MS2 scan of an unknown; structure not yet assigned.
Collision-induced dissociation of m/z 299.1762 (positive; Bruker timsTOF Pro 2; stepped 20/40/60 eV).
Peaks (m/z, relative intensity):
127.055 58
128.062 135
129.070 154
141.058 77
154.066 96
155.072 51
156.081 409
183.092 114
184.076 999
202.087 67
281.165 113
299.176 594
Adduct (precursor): [M+H]+
What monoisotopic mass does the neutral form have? 298.1681
Looking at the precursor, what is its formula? C18H23N2O2+
Dominant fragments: 184.076 C12H10NO+; 183.092 C12H11N2+; 156.081 C11H10N+
Note: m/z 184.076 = C12H10NO+
What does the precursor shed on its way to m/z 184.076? C6H13NO
Give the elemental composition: C18H22N2O2
Ring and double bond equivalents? 9
Structural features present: amide; alcohol; benzene ring; pyridine
SMILES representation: Cc1cc(C(=O)NCC2CCCC2O)c2nccc(C)c2c1
